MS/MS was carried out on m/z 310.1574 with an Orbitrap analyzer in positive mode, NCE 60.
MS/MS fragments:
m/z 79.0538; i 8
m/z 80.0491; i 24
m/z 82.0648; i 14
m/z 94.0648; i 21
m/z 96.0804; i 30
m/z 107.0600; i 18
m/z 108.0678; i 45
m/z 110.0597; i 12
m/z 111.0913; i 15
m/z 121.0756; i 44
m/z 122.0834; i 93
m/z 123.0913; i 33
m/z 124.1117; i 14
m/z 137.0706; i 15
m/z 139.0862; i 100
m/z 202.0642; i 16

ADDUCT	[M+H]+
NEUTRAL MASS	309.1511
PRECURSOR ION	C15H24N3O2S+
FRAGMENTS	122.0834 C7H10N2+; 121.0756 C7H9N2+; 108.0678 C6H8N2+
FORMULA	C15H23N3O2S
RDBE	6
GROUPS	aniline nitrogen, sulfonamide, pyridine, pyrrolidine
SMILES	C1(C2CCC2)CCCN1S(=O)(=O)c1ccc(N(C)C)nc1
